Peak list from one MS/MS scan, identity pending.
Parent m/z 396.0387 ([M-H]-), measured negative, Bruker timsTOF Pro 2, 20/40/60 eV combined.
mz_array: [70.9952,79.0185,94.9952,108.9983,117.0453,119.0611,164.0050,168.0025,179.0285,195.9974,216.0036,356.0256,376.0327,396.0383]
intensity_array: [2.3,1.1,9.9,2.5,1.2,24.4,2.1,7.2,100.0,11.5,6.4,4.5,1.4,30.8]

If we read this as [M-H]-, the neutral should be 396.0387 + 1.0073 = 397.0460 Da.
We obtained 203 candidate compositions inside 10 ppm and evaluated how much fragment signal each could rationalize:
C10H13F5N3O6P -0.6 ppm, 100%
C15H10F3N5O3S +0.8 ppm, 100%
C17H14ClF2N3O2S -0.9 ppm, 100%
C13H12F5N5S2 +1.4 ppm, 100%
C10H13F6N5OS2 -1.5 ppm, 100%
The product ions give C17H14ClF2N3O2S and C13H12F5N5S2 the same support; formula: C17H14ClF2N3O2S (-0.9 ppm, RDBE 11).
Breaking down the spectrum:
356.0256 C17H11ClN3O2S-, loss of F2H2
179.0285 C8H7N2OS-, loss of C9H6ClF2NO
168.0025 C8H4ClFN-, loss of C9H9FN2O2S
Everything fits Cc1c(C(=O)NCC(F)(F)c2ccc(Cl)cc2)sc2ncn(C)c(=O)c12, a C17H14ClF2N3O2S molecule.
